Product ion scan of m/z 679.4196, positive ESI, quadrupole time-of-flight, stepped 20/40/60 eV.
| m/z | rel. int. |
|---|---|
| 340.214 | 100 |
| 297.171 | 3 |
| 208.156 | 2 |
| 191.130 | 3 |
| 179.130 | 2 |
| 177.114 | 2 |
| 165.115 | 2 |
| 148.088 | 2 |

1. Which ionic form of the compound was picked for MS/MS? [2M+H]+
2. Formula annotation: C19H25N5O
3. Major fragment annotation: 340.214 C19H26N5O+, 297.171 C17H21N4O+
4. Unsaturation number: 10
5. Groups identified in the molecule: amide, tertiary amine, benzene ring, pyrrolidine
6. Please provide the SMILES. Cc1nnc(C2CN(C)CC23CN(C(=O)Cc2ccccc2C)C3)[nH]1
